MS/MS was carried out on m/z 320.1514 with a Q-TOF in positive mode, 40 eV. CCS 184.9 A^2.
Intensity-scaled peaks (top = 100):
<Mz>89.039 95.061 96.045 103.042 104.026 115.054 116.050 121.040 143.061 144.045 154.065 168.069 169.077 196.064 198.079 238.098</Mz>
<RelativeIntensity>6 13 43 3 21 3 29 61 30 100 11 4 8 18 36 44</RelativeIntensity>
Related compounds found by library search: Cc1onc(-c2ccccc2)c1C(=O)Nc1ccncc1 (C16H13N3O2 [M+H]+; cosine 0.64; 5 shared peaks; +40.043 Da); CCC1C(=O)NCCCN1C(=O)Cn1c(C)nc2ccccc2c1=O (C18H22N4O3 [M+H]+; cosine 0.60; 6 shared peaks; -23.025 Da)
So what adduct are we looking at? [M+H]+
Monoisotopic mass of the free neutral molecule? 319.1433
Molecular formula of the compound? C18H17N5O
What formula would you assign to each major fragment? 169.077 C11H9N2+; 154.065 C11H8N+; 144.045 C9H6NO+; 143.061 C9H7N2+; 121.040 C6H5N2O+; 116.050 C8H6N+; 96.045 C5H6NO+; 95.061 C5H7N2+
Deduced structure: O=C(c1ccc(-n2ccnn2)cc1)N(CC1CC1)c1cccnc1
What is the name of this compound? N-(cyclopropylmethyl)-N-(pyridin-3-yl)-4-(1H-1,2,3-triazol-1-yl)benzamide
